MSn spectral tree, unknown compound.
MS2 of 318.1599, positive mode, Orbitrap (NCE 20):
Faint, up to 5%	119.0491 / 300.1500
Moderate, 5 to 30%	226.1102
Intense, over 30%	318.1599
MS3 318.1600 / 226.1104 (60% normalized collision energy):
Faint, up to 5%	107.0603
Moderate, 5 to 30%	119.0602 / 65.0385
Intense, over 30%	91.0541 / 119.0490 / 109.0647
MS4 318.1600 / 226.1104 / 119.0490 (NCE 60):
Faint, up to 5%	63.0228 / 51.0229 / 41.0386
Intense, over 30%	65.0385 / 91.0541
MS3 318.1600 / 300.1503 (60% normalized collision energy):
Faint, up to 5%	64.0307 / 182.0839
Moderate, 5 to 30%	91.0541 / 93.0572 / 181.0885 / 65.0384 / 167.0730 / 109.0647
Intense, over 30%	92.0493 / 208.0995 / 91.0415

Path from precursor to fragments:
C20H20N3O+, minus C6H6N gives C14H14N2O+, minus C6H7N2 gives C8H7O+
C20H20N3O+, minus H2O gives C20H18N3+
{"adduct": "[M+H]+", "formula": "C20H19N3O", "smiles": "Cc1cccc(C(=O)Nc2ccc(NCc3cccnc3)cc2)c1", "name": "3-Methyl-N-(4-((pyridin-3-ylmethyl)amino)phenyl)benzamide"}
